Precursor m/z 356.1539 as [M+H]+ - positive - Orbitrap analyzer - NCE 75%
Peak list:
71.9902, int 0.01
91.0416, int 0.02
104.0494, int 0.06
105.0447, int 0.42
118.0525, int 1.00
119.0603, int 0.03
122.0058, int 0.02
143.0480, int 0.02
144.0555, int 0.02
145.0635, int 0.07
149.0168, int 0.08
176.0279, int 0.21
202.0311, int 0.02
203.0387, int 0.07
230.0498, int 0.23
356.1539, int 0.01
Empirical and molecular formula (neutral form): C18H21N5OS. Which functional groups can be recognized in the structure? aniline nitrogen; pyridine; morpholine; imidazole. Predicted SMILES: c1cncc(-c2cn3nc(N4CCOC5(CCCCC5)C4)sc3n2)c1.
